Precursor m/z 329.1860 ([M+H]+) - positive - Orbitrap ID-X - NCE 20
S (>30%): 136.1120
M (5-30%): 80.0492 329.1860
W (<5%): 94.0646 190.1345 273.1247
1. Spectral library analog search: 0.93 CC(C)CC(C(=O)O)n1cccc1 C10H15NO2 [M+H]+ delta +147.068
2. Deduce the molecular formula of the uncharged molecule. C19H24N2O3
3. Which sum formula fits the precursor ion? C19H25N2O3+
4. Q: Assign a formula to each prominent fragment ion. 136.1120 C9H14N+; 80.0492 C5H6N+
5. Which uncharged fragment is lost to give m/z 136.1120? C10H11NO3
6. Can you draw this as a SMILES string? CC(C)CC(C(=O)Nc1ccc2c(c1)OCCCO2)n1cccc1
